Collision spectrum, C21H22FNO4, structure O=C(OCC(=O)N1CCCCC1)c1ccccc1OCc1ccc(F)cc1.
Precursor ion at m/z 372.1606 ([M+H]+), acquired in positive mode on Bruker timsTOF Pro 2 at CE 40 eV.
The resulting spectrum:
|| peak_mz || Abundance || assignment ||
|| 83.0294 || 2 ||  ||
|| 109.0451 || 100 || C7H6F+ ||
|| 133.0287 || 2 || C8H5O2+ ||
|| 144.1023 || 8 || C7H14NO2+ ||
|| 229.0666 || 13 || C14H10FO2+ ||
